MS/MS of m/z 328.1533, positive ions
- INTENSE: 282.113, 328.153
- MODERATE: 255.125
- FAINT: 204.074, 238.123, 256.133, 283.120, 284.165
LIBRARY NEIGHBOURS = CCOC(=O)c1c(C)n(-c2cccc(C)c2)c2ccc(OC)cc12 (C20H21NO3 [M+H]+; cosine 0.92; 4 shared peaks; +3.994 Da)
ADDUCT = [M+H]+
FORMULA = C19H21NO4
NEUTRAL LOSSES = C2H6O (ethanol) to 282.113
SMILES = CCOC(=O)c1c(C)n(CCO)c2c1cc(OC)c1ccccc12
NAME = ethyl 1-(2-hydroxyethyl)-5-methoxy-2-methylbenzo[g]indole-3-carboxylate
INSTRUMENT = Orbitrap ID-X
COLLISION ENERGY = NCE 20
